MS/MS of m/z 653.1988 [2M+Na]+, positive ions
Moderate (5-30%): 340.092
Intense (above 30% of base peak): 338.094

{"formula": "C16H17N3O2S", "instrument": "Bruker timsTOF Pro 2", "collision_energy": "20 eV", "ccs": "237.3"}
